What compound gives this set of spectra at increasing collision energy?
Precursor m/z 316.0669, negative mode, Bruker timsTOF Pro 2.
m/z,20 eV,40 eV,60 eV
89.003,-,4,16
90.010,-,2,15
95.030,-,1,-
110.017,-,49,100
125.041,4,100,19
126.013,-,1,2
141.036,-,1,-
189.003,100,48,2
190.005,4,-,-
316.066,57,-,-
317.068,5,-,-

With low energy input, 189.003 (C7H6FO3S-) is the prominent product ion; with high energy input, 110.017 (C6H3FO-) is.
Adduct: [M-H]-
Fragments: 189.003 C7H6FO3S-, 125.041 C7H6FO-, 110.017 C6H3FO-, 90.010 C6H2O-, 89.003 C6HO-
Formula: C13H16FNO5S
Smiles: COc1cc(S(=O)(=O)N2CCCCC2C(=O)O)ccc1F
